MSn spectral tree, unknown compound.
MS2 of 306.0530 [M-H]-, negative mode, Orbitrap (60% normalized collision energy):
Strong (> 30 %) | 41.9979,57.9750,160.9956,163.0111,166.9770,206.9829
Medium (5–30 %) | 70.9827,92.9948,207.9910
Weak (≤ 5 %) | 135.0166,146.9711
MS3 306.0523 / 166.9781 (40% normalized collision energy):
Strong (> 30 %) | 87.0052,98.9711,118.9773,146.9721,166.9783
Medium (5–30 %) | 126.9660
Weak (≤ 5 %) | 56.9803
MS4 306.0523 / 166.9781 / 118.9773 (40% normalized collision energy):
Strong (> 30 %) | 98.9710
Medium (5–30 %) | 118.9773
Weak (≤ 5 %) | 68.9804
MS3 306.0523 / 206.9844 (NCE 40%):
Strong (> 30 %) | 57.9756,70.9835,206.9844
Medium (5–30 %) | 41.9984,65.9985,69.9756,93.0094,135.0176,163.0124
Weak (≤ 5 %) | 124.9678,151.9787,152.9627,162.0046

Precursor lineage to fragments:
C11H11F3N3O2S-, minus C5H9NO gives C6H2F3N2OS-
FORMULA	C11H12F3N3O2S
SMILES	C(Sc1nc(=O)cc(C(F)(F)F)[nH]1)C(=O)N1CCCC1
